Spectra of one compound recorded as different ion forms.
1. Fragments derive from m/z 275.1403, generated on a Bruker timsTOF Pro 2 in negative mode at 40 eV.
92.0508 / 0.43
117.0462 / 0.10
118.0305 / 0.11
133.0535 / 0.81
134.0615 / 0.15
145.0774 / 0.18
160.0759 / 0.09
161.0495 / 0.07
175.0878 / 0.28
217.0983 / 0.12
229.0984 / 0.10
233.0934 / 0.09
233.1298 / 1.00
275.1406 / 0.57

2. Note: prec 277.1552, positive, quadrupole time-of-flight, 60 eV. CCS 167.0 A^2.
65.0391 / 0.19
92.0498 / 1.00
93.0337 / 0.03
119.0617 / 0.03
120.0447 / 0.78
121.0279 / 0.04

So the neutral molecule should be 276.1476 from 275.1403 as [M-H]-, 276.1479 from 277.1552 as [M+H]+.
Question: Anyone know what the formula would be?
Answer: C15H20N2O3
Question: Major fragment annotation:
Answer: from the [M-H]- precursor, 233.1298 C13H17N2O2-; 175.0878 C10H11N2O-; 145.0774 C9H9N2-; 133.0535 C8H7NO-; 92.0508 C6H6N-
Question: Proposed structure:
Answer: CC(=O)Nc1ccc(C(=O)N2C(C)COCC2C)cc1
